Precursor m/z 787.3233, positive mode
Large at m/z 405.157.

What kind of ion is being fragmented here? [2M+Na]+
Best-fit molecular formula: C17H26N4O4S
Which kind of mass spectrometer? Bruker timsTOF Pro 2
Energy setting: 20/40/60 eV combined
Collision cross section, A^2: 271.9
